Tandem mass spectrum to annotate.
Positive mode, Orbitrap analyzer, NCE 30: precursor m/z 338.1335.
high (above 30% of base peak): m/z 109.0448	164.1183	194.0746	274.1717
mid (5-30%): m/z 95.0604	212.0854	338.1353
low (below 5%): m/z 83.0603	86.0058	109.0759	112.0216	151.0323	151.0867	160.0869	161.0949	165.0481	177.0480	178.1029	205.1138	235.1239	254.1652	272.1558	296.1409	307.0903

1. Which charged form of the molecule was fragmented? [M+H]+
2. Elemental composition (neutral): C16H20FN3O2S
3. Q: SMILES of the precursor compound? Cn1ccc(C2CCCN(S(=O)(=O)Cc3ccccc3F)C2)n1
